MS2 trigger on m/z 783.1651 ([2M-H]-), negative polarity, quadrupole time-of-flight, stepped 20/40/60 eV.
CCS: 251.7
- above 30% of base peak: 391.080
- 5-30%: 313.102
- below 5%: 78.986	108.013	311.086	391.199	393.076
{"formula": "C12H19F3N2O7S", "fragments": "313.102 C11H16F3N2O5-, 78.986 CH3O2S-", "groups": "carboxylic acid, amide, sulfonamide, morpholine, trifluoromethyl", "smiles": "CS(=O)(=O)N(CC(=O)O)CC1CN(C(=O)COCC(F)(F)F)CCO1"}
